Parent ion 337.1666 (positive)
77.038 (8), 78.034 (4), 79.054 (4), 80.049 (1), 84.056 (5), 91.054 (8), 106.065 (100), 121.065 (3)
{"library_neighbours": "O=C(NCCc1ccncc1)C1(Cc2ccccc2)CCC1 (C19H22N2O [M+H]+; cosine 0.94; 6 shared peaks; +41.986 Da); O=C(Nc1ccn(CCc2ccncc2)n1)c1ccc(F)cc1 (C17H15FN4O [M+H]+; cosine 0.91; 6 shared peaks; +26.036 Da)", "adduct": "[M+H]+", "formula": "C19H20N4O2", "diagnostic_ions": "91.054 = benzyl/tropylium, 77.038 = phenyl", "smiles": "O(C)c1ccccc1CC(=O)Nc1ccn(CCc2ccncc2)n1", "instrument": "Bruker timsTOF Pro 2", "collision_energy": "60 eV", "ccs": "169.0"}
